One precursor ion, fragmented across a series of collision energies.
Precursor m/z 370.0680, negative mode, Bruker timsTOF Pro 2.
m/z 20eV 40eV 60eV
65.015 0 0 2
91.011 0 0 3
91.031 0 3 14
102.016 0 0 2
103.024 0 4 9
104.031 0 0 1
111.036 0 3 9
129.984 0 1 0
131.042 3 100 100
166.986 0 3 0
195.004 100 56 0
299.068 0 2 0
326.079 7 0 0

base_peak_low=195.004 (C5H5F2N2O2S-); base_peak_high=131.042 (C5H5F2N2-)
Q: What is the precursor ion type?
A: [M-H]-
Q: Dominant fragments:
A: 195.004 C5H5F2N2O2S-, 131.042 C5H5F2N2-, 91.031 C5H3N2-
Q: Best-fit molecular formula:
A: C15H15F2N3O4S
Q: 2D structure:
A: O=C(O)C1CCN(S(=O)(=O)c2cnn(CC(F)F)c2)c2ccccc21
